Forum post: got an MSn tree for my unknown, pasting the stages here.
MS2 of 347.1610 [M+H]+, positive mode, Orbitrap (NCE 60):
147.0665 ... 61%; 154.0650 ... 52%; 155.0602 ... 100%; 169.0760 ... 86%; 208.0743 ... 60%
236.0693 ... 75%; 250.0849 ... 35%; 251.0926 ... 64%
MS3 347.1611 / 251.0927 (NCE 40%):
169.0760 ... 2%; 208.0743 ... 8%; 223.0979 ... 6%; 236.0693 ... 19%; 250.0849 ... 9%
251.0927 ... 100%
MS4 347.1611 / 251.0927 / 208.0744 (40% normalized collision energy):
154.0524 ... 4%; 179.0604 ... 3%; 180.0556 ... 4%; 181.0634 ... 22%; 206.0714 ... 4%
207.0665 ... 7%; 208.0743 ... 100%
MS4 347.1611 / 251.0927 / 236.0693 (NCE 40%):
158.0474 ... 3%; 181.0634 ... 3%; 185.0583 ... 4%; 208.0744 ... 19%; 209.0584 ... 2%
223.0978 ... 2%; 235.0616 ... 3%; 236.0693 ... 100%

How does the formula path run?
C19H19N6O+, minus C5H8N2 gives C14H11N4O+, minus C2H3O gives C12H8N4+
C19H19N6O+, minus C5H8N2 gives C14H11N4O+, minus CH3 gives C13H8N4O+
{"formula": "C19H18N6O", "smiles": "Cc1cc(C)n(Cc2cccc(C(=O)Nc3cn4cccnc4n3)c2)n1"}
